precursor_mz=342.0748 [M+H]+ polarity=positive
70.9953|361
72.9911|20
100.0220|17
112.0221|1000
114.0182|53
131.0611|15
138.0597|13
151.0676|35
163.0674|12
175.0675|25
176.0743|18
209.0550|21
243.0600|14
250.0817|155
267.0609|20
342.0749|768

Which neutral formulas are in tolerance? C12H17ClFNO7 (-0.7 ppm), C14H16FN3O2S2 (+2.1 ppm), C17H15N3OS2 (+5.5 ppm), C14H13F2N3O3S (+8.7 ppm), C12H18Cl2FN3O3 (-10.0 ppm); 94 CHNOPSFCl formulas within 10 ppm. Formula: C14H16FN3O2S2. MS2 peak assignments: 250.0817 C12H13FN3S+; 151.0676 C8H8FN2+; 112.0221 C5H6NS+. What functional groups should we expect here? aniline nitrogen, sulfonamide, benzene ring, thiazole, aryl fluoride. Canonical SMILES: Cc1nc(CNc2ccc(F)c(N3CCCS3(=O)=O)c2)cs1. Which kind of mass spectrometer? Bruker timsTOF Pro 2. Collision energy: stepped 20/40/60 eV. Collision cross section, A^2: 166.7.
